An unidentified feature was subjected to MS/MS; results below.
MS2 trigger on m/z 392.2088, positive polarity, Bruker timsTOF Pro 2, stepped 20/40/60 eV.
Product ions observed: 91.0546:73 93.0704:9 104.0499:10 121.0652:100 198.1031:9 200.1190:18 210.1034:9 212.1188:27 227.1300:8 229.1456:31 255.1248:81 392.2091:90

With [M+H]+ as the ion type, we get M = 392.2088 - 1.0073 = 391.2015.
Neutral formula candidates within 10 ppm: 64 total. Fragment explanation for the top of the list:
C19H26FN5O3 -1.1 ppm, 100%
C13H27FN9O2P +1.5 ppm, 82%
C22H25N5O2 +1.8 ppm, 100%
C17H26ClN9 +4.0 ppm, 100%
C21H29NO6 +5.2 ppm, 73%
Coverage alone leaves C22H25N5O2 and C17H26ClN9 tied. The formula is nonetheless C22H25N5O2 (+1.8 ppm, RDBE 13).
Subformula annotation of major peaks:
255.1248 C14H15N4O+, loss of C8H11NO
229.1456 C13H17N4+, loss of C9H9NO2
212.1188 C13H14N3+, loss of C9H12N2O2
200.1190 C12H14N3+, loss of C10H12N2O2
121.0652 C8H9O+, loss of C14H17N5O
104.0499 C7H6N+, loss of C15H20N4O2
91.0546 C7H7+, loss of C15H19N5O2; benzyl/tropylium
Identified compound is N-[(2-methoxyphenyl)methyl]-3-(5-phenyl-1H-1,2,4-triazol-3-yl)piperidine-1-carboxamide; C22H25N5O2; COc1ccccc1CNC(=O)N1CCCC(c2n[nH]c(-c3ccccc3)n2)C1
